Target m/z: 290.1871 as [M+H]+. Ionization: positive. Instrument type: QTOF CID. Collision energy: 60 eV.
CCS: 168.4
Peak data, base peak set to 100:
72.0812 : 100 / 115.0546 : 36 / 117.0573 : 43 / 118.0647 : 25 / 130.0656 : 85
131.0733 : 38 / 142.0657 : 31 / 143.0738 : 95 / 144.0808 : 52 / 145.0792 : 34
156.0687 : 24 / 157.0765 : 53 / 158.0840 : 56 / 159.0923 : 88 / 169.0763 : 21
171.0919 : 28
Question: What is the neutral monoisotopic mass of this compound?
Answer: 289.1790
Question: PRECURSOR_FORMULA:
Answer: C16H24N3O2+
Question: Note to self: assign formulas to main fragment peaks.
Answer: 159.0923 C10H11N2+; 158.0840 C10H10N2+; 143.0738 C10H9N+; 130.0656 C9H8N+; 72.0812 C4H10N+
Question: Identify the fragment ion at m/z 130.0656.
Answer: C9H8N+
Question: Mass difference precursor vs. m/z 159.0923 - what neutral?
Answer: C6H13NO2
Question: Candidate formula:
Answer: C16H23N3O2
Question: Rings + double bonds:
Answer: 7
Question: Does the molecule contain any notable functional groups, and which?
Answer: amide; tertiary amine; benzene ring; indole
Question: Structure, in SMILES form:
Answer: CCOCC(=O)Nc1ccc2ccn(CCN(C)C)c2c1
Question: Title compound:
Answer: N-{1-[2-(dimethylamino)ethyl]-1H-indol-6-yl}-2-ethoxyacetamide
